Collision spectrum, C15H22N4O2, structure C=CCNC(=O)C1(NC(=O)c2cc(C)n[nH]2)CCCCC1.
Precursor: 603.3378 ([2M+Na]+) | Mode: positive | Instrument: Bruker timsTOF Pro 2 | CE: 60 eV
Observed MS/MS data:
abundant: 228.112, 313.164 | less abundant: 117.103 | low abundance: 68.048, 100.075, 119.086
